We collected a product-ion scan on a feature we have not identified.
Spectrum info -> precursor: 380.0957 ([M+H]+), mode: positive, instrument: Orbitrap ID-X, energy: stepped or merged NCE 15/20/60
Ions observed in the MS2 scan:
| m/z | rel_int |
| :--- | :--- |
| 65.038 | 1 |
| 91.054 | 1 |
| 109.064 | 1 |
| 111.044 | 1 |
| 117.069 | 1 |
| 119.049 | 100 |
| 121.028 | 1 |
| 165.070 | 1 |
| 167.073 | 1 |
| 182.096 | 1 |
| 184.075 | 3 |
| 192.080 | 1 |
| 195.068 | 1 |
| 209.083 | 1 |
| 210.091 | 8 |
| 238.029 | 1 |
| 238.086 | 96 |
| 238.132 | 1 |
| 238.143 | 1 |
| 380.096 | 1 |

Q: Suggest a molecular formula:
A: C21H17NO4S
Q: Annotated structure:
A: Cc1ccc(C(=O)Nc2cccc(C(=O)OCC(=O)c3cccs3)c2)cc1
